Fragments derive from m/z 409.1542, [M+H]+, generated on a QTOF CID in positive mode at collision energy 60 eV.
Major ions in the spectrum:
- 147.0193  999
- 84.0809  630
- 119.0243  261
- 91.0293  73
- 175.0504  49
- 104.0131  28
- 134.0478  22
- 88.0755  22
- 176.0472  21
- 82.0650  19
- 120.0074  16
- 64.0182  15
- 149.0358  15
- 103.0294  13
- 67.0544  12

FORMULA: C18H24N4O5S
GROUPS: amide, sulfonamide, pyridine, piperidine, morpholine
SMILES: CCc1noc2ncc(C(=O)N3CCCC(S(=O)(=O)N4CCOCC4)C3)cc12
